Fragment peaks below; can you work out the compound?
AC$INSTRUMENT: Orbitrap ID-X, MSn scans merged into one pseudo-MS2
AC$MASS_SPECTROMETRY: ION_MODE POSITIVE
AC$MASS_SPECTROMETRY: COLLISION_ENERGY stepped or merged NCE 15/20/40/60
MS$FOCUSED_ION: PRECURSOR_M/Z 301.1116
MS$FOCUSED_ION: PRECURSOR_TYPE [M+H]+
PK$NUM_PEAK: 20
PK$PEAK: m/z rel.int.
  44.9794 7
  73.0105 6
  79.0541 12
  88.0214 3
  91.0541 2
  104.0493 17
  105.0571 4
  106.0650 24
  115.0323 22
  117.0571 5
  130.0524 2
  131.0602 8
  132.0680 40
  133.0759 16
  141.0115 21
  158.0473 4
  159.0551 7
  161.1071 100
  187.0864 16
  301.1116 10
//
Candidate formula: C15H16N4OS
Which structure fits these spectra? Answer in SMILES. CCn1cc(NC(=O)Nc2nc(C)cs2)c2ccccc21
